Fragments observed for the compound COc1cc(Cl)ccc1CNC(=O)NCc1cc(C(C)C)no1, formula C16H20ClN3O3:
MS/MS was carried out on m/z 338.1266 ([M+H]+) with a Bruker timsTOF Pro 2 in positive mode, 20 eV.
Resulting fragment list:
peaks:
  155.0264: 1.000  # C8H8ClO+
  167.0822: 0.337  # C8H11N2O2+
  193.0503: 0.167
  125.0160: 0.031  # C7H6Cl+
CCS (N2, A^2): 181.8
